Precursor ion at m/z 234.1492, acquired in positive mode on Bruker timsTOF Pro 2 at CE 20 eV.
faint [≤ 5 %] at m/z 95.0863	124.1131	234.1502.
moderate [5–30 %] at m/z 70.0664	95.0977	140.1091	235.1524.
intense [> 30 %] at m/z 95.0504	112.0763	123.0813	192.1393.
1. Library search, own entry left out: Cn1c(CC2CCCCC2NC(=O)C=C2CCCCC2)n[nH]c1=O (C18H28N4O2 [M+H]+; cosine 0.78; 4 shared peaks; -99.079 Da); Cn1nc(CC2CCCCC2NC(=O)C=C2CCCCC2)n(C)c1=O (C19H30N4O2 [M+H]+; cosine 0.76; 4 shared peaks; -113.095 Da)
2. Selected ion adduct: [M+H-CH3OH]+
3. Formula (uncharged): C15H23NO3
4. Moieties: ester, amide, methoxy
5. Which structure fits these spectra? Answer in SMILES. COC(=O)CC(NC(=O)CC1=CCCCC1)C1CC1
6. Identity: methyl 3-[2-(cyclohex-1-en-1-yl)acetamido]-3-cyclopropylpropanoate
